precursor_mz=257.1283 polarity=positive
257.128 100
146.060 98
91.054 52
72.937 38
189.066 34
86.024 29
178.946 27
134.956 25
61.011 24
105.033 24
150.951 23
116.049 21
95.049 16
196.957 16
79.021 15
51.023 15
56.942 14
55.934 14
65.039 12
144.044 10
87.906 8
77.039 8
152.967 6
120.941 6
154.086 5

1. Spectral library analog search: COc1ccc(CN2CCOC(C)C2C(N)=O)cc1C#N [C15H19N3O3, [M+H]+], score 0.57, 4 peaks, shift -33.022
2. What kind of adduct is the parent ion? [M+H]+
3. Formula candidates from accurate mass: C15H16N2O2 (-0.6 ppm), C12H20ClF3 (+1.8 ppm), C10H19F3N2S (-4.2 ppm), C9H22Cl2N4 (-4.4 ppm), C10H16F4N2O (+4.5 ppm); 10 CHNOPSFCl formulas within 5 ppm
4. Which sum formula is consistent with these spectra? C15H16N2O2
5. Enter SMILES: O=C(NC1CCCC1)c1cnc(-c2ccccc2)o1
6. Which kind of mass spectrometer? Orbitrap ID-X, MSn scans merged into one pseudo-MS2
7. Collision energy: NCE 20/30/40/45/60 merged
